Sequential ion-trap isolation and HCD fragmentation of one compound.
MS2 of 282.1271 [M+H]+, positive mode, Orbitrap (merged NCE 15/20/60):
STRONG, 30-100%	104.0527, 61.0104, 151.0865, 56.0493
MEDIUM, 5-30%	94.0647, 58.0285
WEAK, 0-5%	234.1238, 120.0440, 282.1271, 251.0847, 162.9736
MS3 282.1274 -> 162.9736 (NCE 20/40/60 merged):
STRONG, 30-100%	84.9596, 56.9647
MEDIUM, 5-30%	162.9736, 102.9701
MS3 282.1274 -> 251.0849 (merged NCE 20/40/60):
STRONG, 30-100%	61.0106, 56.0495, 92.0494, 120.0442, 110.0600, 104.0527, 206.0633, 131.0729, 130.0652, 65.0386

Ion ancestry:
C13H20N3O2S+ -(CH5N)-> C12H15N2O2S+
formula	C13H19N3O2S
smiles	CNC(=O)c1cccc(NC(=O)C(N)CCSC)c1
